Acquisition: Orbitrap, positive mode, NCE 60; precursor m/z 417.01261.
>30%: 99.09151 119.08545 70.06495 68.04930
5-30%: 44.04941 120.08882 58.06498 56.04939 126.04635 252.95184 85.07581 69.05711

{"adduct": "[M+H]+", "formula": "C15H17IN2O2S", "name": "ML-7", "smiles": "O=S(=O)(c1cccc2c(I)cccc12)N1CCCNCC1"}
